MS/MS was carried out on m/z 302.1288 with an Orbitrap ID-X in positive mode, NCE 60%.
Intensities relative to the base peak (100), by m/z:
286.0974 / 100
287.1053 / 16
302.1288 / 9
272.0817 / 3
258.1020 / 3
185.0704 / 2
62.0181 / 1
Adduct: [M+H]+
Precursor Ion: C19H16N3O+
Fragments: 287.1053 C18H13N3O+, 286.0974 C18H12N3O+, 272.0817 C17H10N3O+
Neutral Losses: CH3 (a methyl radical) to 287.1053
Formula: C19H15N3O
Class: Organoheterocyclic compounds / Diazanaphthalenes
Groups: lactam, aniline nitrogen, benzene ring
Smiles: CN1C2=C3N=c4ccccc4=C3CCN2C(=O)c2ccccc21
Name: Dehydroevodiamine
Main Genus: Tetradium
